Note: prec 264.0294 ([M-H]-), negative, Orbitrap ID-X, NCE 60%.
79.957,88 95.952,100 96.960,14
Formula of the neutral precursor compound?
C7H11N3O6S
Give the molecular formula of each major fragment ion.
96.960 HO4S-, 95.952 O4S-, 79.957 O3S-
Molecule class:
Carboxylic acids and derivatives / Amino acids, peptides, and analogues
Suggested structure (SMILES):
C1C2CCC(C(N)=O)N1C(=O)N2OS(=O)(=O)O
Common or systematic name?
Avibactam
